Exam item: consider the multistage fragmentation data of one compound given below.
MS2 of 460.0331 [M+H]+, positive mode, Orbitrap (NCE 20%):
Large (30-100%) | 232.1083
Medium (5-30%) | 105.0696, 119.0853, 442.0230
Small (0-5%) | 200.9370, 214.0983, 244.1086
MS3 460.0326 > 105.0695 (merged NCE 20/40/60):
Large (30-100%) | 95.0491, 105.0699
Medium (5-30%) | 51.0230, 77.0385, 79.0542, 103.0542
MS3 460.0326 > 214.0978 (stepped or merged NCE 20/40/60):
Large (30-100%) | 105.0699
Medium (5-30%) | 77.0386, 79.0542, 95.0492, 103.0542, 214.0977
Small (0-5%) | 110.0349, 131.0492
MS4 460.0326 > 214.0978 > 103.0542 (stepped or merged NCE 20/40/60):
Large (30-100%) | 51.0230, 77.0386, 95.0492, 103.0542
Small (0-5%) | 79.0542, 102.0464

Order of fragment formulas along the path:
C20H19BrN3O3S+ -(C12H10BrN3O3S)-> C8H9+
C20H19BrN3O3S+ -(C8H7BrO2S)-> C12H12N3O+ -(C4H5N3O)-> C8H7+
{"formula": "C20H18BrN3O3S", "smiles": "O=C(CSc1ccc(Br)cc1)Nc1cn(CCc2ccccc2)nc1C(=O)O"}
